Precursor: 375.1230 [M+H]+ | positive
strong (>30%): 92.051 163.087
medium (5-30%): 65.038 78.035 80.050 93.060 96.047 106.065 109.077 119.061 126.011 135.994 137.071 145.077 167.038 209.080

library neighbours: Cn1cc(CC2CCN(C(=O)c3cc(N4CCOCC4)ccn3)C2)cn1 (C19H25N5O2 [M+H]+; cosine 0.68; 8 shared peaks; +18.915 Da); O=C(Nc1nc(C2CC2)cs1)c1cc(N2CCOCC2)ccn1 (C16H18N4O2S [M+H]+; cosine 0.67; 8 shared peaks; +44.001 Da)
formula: C18H19ClN4O3
rdbe: 11
groups: amide; benzene ring; pyridine; morpholine; aryl chloride
smiles: C1COCCN1c1ccnc(C(=O)Nc2ccc(NC(C)=O)c(Cl)c2)c1
name: N-(3-chloro-4-acetamidophenyl)-4-(morpholin-4-yl)pyridine-2-carboxamide
instrument: Bruker timsTOF Pro 2
collision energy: 60 eV
ccs: 278.8
